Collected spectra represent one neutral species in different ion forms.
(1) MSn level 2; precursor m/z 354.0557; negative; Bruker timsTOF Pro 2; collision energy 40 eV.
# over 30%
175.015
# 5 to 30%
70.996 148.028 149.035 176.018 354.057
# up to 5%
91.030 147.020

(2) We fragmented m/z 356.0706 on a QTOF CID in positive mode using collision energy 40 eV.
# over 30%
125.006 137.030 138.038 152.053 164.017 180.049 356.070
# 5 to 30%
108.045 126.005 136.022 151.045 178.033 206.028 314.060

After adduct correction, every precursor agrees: 355.0630 from 354.0557 as [M-H]-; 355.0633 from 356.0706 as [M+H]+.
What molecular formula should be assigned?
C17H13N3O4S
Which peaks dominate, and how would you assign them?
from the [M+H]+ precursor, 180.049 C9H10NOS+; 164.017 C8H6NOS+; 152.053 C8H10NS+; 138.038 C7H8NS+; 137.030 C7H7NS+
Structure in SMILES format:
Cc1ccc(-c2nc(C)c(C(=O)Nc3ccc4oc(=O)[nH]c4c3)s2)o1
